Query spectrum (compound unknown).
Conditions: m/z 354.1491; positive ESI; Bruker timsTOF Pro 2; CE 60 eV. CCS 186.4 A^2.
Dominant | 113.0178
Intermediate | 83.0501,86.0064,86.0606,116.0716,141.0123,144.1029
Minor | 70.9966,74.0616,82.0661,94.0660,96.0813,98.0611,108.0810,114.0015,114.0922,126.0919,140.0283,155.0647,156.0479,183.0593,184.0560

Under [M+H]+, neutral M equals 354.1491 - 1.0073 = 353.1418 Da.
Note: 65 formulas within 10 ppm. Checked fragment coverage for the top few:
C13H24FN3O5S -0.7 ppm, 99%
C16H23N3O4S +2.5 ppm, 98%
C11H24ClN7O2S +5.0 ppm, 98%
Rather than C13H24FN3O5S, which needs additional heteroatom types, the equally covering C16H23N3O4S is selected (+2.5 ppm, RDBE 7).
Here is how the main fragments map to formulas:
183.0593 C8H11N2OS+, loss of C8H13NO3
144.1029 C7H14NO2+, loss of C9H10N2O2S
141.0123 C5H5N2OS+, loss of C11H19NO3
140.0283 C5H6N3S+, loss of C11H18O4
116.0716 C5H10NO2+, loss of C11H14N2O2S
113.0178 C4H5N2S+, loss of C12H19NO4
86.0606 C4H8NO+, loss of C12H16N2O3S
86.0064 C3H4NS+, loss of C13H20N2O4
83.0501 C5H7O+, loss of C11H17N3O3S
Fragment-to-structure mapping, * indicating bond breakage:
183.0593 *Cc1csc(NC(=O)C(C)C)n1
144.1029 *N1CCOCC12CCOC2
113.0178 *Cc1csc(N*)n1
86.0606 *NC(=O)C(C)C
Output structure CC(C)C(=O)Nc1nc(CC(=O)N2CCOCC23CCOC3)cs1, formula C16H23N3O4S.
No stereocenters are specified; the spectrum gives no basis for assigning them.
